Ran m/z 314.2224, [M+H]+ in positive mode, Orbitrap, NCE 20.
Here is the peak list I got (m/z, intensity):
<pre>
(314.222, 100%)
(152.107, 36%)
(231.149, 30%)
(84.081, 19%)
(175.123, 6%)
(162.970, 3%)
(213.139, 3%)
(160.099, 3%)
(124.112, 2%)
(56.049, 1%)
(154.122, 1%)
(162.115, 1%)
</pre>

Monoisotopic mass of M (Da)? 313.2154
Calculated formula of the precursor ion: C19H28N3O+
Peak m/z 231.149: C14H19N2O+
What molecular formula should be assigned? C19H27N3O
Degrees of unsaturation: 8
SMILES: C1CC(OCC#CCN2CCN(c3ccccc3)CC2)CCN1
What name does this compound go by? 1-phenyl-4-[4-(piperidin-4-yloxy)but-2-yn-1-yl]piperazine
